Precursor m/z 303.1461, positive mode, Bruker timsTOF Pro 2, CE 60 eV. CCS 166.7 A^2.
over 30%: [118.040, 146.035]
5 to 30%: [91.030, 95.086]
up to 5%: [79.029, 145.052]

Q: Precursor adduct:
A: [M+H]+
Q: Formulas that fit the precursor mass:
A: C9H24Cl2N6O (-0.1 ppm), C15H18N4O3 (+3.1 ppm), C7H23ClN8OS (-5.2 ppm), C11H22F3N2O2P (+5.7 ppm), C15H21ClF2N2 (+8.9 ppm); 32 CHNOPSFCl formulas within 10 ppm
Q: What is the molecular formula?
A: C15H18N4O3
Q: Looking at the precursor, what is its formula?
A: C15H19N4O3+
Q: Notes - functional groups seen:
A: carboxylic acid, amide, pyrazole, pyrimidine
Q: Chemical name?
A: 2-methyl-2-{pyrazolo[1,5-a]pyrimidine-3-amido}cyclohexane-1-carboxylic acid
Q: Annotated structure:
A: c1(C(=O)NC2(C)CCCCC2C(=O)O)cnn2cccnc12
